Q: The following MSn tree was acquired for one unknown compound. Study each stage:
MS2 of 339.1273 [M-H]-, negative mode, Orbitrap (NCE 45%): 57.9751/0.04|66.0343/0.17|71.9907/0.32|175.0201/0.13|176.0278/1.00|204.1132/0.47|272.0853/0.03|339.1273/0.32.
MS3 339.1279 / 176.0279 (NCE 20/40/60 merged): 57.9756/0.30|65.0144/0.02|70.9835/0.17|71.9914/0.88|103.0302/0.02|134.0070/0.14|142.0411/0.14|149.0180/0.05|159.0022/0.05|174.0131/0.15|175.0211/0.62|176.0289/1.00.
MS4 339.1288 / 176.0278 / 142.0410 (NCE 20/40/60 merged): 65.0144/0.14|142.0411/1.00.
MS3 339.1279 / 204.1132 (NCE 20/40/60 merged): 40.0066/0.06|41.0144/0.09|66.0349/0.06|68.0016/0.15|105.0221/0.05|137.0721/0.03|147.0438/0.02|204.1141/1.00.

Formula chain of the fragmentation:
C18H19N4OS-, minus C10H13NO gives C8H6N3S-, minus H2S gives C8H4N3-
{"formula": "C18H20N4OS", "smiles": "CC(C)CC(C(=O)Nc1nc(-c2cccnc2)cs1)n1cccc1"}
